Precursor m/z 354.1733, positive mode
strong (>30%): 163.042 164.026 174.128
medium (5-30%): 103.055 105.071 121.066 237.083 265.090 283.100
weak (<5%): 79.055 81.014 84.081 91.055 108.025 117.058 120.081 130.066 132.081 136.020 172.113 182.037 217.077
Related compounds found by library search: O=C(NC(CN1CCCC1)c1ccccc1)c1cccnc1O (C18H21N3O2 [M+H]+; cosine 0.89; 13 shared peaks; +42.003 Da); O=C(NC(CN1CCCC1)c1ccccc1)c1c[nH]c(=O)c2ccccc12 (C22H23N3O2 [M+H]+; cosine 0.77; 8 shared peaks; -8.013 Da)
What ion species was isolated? [M+H]+
Molecular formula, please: C19H20FN5O
What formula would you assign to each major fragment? 265.090 C15H10FN4+, 164.026 C7H3FN3O+, 163.042 C7H4FN4+
What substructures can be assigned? amide, tertiary amine, benzene ring, pyrrolidine, aryl fluoride
What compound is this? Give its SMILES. O=C(NC(CN1CCCC1)c1ccccc1)c1cc(F)cc2[nH]nnc12
Which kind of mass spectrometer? Bruker timsTOF Pro 2
CE: 40 eV
CCS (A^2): 186.2
